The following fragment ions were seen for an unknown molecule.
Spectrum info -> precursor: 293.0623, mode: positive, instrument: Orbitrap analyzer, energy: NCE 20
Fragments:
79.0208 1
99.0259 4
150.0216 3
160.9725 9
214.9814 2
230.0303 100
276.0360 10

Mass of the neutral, [M+NH4]+ basis: 293.0623 - 18.0338 = 275.0285 Da
Mass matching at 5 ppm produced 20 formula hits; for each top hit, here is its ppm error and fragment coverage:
C7H9ClF3N3O3 +0.1 ppm, 92%
C10H13NO4S2 -0.5 ppm, 97%
C6H9F3N3O4P +0.7 ppm, 92%
C8H7F2N5O2S -1.4 ppm, 88%
C8H13ClF2NO3P -1.8 ppm, 92%
best_formula=C10H13NO4S2 ppm_error=-0.5 rdbe=5
Observed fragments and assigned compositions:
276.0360 C10H14NO4S2+, loss of ammonia from the adduct (H3N)
230.0303 C9H12NO2S2+, loss of CH5NO2
160.9725 C5H5O2S2+, loss of C5H12N2O2
150.0216 C4H8NO3S+, loss of C6H9NOS
99.0259 C5H7S+, loss of C5H10N2O4S
The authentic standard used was 1-[(5-methylthiophen-2-yl)sulfonyl]pyrrolidine-2-carboxylic acid, C10H13NO4S2, SMILES Cc1ccc(S(=O)(=O)N2CCCC2C(=O)O)s1.
